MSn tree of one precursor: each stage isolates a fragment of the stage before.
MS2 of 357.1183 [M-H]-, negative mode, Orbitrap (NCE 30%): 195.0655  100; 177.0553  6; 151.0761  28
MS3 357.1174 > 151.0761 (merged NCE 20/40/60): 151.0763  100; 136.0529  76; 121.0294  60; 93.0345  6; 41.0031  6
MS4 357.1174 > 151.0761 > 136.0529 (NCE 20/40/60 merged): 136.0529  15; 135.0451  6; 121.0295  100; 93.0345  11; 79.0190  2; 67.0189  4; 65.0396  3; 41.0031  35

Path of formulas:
C16H21O9- -(C7H10O7)-> C9H11O2- -(CH3)-> C8H8O2-
State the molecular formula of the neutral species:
C16H22O9
State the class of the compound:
Organooxygen compounds / Carbohydrates and carbohydrate conjugates
SMILES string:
COc1ccc(CCC(=O)O)c(OC2OC(CO)C(O)C(O)C2O)c1
